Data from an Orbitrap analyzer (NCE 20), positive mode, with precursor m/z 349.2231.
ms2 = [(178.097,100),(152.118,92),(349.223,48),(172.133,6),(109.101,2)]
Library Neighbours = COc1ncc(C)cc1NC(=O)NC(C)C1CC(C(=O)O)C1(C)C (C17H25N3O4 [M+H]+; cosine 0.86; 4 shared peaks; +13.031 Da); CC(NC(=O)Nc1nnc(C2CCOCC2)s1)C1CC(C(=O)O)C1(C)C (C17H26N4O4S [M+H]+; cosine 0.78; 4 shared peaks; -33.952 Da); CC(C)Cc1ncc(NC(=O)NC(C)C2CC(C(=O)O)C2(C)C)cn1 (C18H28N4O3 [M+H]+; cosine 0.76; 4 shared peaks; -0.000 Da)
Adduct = [M+H]+
Formula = C18H28N4O3
Precursor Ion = C18H29N4O3+
Rdbe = 7
Smiles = Cc1ccc(NC(=O)NC(C)C2CC(C(=O)O)C2(C)C)c(N(C)C)n1
